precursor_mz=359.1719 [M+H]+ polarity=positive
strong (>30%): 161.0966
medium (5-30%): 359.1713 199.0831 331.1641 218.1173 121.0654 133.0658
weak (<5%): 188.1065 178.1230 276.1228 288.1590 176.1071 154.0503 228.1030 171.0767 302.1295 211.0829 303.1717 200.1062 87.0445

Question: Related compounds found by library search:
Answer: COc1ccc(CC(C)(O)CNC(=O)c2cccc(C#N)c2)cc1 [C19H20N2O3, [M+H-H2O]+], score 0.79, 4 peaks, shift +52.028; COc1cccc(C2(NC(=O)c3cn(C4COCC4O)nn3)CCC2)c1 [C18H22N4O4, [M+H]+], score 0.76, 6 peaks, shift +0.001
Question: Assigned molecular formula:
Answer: C18H22N4O4
Question: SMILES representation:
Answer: COc1ccccc1C1(CNC(=O)c2cn(C3COCC3O)nn2)CC1
Question: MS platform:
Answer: Bruker timsTOF Pro 2
Question: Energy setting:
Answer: 20 eV
Question: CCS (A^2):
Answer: 187.8
